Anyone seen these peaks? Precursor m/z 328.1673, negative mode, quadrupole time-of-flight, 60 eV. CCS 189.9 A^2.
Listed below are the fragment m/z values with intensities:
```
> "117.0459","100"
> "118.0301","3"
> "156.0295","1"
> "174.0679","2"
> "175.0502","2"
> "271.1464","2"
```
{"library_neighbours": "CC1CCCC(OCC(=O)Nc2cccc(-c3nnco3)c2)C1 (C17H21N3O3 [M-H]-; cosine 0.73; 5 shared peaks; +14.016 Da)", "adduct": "[M-H]-", "formula": "C18H23N3O3", "precursor_ion": "C18H22N3O3-", "rdbe": "9", "groups": "amide, benzene ring", "smiles": "c1c(NC(=O)COC2CCCC(C)C2)cccc1-c1nnc(C)o1"}
